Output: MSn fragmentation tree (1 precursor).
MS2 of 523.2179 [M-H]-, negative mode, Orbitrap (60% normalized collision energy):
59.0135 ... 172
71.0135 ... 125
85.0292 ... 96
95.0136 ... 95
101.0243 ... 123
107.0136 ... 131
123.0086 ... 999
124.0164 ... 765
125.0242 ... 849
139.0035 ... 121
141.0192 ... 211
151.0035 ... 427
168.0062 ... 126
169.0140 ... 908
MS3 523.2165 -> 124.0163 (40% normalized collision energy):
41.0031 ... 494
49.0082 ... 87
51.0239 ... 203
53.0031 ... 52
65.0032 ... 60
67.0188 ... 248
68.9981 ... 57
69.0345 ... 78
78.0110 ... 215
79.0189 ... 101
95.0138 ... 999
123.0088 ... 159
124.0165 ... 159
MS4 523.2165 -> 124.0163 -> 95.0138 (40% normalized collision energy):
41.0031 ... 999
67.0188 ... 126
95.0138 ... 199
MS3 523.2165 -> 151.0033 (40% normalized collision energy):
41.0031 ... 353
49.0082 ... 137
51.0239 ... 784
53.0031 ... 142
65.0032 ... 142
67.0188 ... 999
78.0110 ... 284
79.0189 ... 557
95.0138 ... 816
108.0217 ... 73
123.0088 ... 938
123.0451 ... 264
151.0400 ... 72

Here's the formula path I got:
C26H35O11- -(C20H31O8)-> C6H4O3- -(CHO)-> C5H3O2-
C26H35O11- -(C19H32O7)-> C7H3O4-
- Deduce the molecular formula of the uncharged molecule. C26H36O11
- Structure, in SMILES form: CC1=CC(=O)CC(C)(C)C1CCC(C)OC1OC(COC(=O)c2cc(O)c(O)c(O)c2)C(O)C(O)C1O
